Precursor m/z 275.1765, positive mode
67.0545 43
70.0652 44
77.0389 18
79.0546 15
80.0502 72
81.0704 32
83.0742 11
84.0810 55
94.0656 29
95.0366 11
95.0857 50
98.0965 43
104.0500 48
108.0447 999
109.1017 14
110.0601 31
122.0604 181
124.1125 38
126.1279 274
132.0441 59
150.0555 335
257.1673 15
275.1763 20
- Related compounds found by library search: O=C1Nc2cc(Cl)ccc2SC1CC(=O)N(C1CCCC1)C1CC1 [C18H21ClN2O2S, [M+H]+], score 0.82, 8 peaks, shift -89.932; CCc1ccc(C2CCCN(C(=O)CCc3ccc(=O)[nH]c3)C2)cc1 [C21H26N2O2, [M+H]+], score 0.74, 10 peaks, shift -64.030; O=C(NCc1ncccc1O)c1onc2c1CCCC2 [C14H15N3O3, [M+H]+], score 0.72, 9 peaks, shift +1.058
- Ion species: [M+H]+
- What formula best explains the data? C16H22N2O2
- Assign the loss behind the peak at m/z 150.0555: C8H15N
- Which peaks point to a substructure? 84.0810 = tetrahydropyridinium (piperidine type)
- Proposed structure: O=C(CCc1ccc(=O)[nH]c1)N1CCCC(C2CC2)C1
- Instrument: Bruker timsTOF Pro 2
- CE: 40 eV
- CCS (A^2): 174.3
